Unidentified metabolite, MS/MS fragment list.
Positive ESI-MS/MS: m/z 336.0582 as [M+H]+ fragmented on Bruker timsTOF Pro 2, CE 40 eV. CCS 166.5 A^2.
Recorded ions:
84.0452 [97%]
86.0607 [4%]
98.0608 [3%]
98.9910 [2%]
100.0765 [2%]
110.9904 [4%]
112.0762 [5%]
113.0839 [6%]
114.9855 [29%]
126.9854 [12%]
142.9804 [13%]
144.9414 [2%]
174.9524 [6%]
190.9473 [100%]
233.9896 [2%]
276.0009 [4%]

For [M+H]+ the neutral molecule weighs 336.0582 - 1.0073 = 335.0509.
Even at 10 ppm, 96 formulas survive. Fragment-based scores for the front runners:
C12H15ClFN3O3S +0.8 ppm, 98%
C11H15FN3O4PS +1.3 ppm, 98%
C12H17NO6S2 +3.6 ppm, 100%
C10H14FN5O3S2 -3.8 ppm, 98%
Record: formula C12H17NO6S2; mass accuracy +3.6 ppm; RDBE 5; chosen by fragment support.
Going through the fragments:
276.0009 C9H10NO5S2+, loss of C3H8O
190.9473 C5H3O4S2+, loss of C7H15NO2
174.9524 C5H3O3S2+, loss of C7H15NO3
142.9804 C5H3O3S+, loss of C7H15NO3S
126.9854 C5H3O2S+, loss of C7H15NO4S
113.0839 C6H11NO+, loss of C6H7O5S2
112.0762 C6H10NO+, loss of C6H8O5S2
110.9904 C5H3OS+, loss of C7H15NO5S
84.0452 C4H6NO+, loss of C8H12O5S2
Record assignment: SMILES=COCCC1COCCN1S(=O)(=O)c1cc(C(=O)O)cs1; formula=C12H17NO6S2
